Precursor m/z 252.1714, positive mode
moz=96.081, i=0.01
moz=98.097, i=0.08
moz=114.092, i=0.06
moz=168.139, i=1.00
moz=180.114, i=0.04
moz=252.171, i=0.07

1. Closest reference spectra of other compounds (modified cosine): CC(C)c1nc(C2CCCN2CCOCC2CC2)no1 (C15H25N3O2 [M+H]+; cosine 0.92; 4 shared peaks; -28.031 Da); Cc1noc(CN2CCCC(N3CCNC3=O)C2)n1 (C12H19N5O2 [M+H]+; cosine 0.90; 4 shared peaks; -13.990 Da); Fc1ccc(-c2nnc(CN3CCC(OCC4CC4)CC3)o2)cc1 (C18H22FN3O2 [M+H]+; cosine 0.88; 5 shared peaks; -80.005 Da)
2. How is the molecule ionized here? [M+H]+
3. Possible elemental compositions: C13H21N3O2 (+3.0 ppm), C11H26NO3P (-3.6 ppm), C12H26ClNO2 (-4.3 ppm), C8H22ClN7 (+6.4 ppm); 5 CHNOPSFCl formulas within 10 ppm
4. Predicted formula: C13H21N3O2
5. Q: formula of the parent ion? C13H22N3O2+
6. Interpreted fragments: 168.139 C10H18NO+; 114.092 C6H12NO+; 98.097 C6H12N+
7. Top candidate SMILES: Cc1nc(C2CCCN2CCOCC2CC2)no1
8. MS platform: Bruker timsTOF Pro 2
9. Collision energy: 20 eV
10. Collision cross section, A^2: 157.7
